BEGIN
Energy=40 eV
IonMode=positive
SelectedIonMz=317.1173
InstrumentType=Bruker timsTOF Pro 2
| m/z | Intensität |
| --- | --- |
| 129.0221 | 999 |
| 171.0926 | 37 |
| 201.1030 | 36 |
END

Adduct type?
[M+H]+
Formulas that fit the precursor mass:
C16H17ClN4O (+3.0 ppm), C11H22FO7P (+4.1 ppm), C11H23ClFN2O3P (-5.9 ppm); 60 CHNOPSFCl formulas within 10 ppm
Which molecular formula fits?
C16H17ClN4O
For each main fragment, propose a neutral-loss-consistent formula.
201.1030 C12H13N2O+; 129.0221 C5H6ClN2+
Calculate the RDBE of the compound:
10
Inferred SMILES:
Cn1ncc(Cl)c1CN1CCOC(c2cccc(C#N)c2)C1
